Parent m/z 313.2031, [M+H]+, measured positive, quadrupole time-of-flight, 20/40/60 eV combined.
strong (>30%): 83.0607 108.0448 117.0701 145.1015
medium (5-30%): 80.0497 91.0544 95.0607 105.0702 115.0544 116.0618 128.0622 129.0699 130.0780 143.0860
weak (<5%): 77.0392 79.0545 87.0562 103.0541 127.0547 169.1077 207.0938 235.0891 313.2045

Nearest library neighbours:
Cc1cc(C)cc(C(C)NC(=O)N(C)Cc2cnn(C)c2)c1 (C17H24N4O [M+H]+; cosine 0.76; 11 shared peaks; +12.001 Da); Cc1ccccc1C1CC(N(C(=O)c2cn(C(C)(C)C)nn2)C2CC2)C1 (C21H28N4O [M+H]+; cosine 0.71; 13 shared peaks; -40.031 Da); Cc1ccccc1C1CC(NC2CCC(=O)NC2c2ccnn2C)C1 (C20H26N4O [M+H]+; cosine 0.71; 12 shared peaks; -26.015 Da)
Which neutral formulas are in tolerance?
C18H24N4O (+2.6 ppm), C8H25FN10S (-3.3 ppm), C13H24F4N4 (+6.8 ppm), C14H30ClFN2O2 (-6.9 ppm); 19 CHNOPSFCl formulas within 10 ppm
Neutral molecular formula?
C18H24N4O
Main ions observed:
145.1015 C11H13+; 117.0701 C9H9+; 108.0448 C6H6NO+; 91.0544 C7H7+; 83.0607 C4H7N2+
Write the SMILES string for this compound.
CN(Cc1cnn(C)c1)C(=O)NC1CCCCc2ccccc21
